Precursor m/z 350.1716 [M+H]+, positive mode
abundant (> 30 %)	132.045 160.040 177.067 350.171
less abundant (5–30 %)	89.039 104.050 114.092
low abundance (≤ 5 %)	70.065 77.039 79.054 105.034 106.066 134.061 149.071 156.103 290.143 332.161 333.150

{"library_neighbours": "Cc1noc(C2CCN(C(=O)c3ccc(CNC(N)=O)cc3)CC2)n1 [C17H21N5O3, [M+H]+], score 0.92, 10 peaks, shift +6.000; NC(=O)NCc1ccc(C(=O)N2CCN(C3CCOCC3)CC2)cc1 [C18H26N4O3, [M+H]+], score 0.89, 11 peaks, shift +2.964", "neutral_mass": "349.1638", "candidate_formulas": "C17H23N3O5 (+1.6 ppm), C15H20FN7O2 (-5.5 ppm), C15H22F3N3O3 (+8.6 ppm), C12H27Cl2F2N5 (+9.1 ppm), C13H24F5N3S (+9.2 ppm); 51 CHNOPSFCl formulas within 10 ppm", "formula": "C17H23N3O5", "fragments": "177.067 C9H9N2O2+; 160.040 C9H6NO2+; 132.045 C8H6NO+; 114.092 C6H12NO+; 89.039 C7H5+", "rdbe": "8", "smiles": "NC(=O)NCc1ccc(C(=O)N(CCC(=O)O)CC2CCCO2)cc1", "instrument": "Bruker timsTOF Pro 2", "collision_energy": "20/40/60 eV combined", "ccs": "180.2"}
